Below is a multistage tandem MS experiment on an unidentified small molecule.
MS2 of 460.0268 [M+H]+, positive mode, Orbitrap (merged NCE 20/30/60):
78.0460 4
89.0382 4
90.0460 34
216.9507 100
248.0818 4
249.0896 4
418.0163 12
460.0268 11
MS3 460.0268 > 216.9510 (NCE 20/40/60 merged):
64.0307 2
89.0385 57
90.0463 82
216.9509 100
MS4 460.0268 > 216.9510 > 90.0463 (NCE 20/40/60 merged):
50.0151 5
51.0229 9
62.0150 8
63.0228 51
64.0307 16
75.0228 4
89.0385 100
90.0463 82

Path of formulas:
C18H15IN5O2+ -(C11H9N5O2)-> C7H6I+ -(I)-> C7H6+
formula: C18H14IN5O2
class: Benzimidazoles
smiles: CC(=O)Nc1nonc1-c1nc2ccccc2n1Cc1cccc(I)c1
